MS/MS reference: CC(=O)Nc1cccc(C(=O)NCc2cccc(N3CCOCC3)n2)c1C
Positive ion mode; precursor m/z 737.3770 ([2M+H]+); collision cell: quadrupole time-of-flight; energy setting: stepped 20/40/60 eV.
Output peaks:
mz,intensity
176.0716,21
369.1933,100
